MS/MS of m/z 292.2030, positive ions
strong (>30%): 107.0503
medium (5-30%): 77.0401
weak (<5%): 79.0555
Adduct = [M+H]+
Neutral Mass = 291.1947
Formula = C16H25N3O2
Fragments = 107.0503 C7H7O+; 77.0401 C6H5+
Diagnostic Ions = 107.0503 = hydroxybenzyl, 77.0401 = phenyl
Smiles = CCN1CCC(NCc2ccc(OCC(N)=O)cc2)CC1
Instrument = Bruker timsTOF Pro 2
Collision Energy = 60 eV
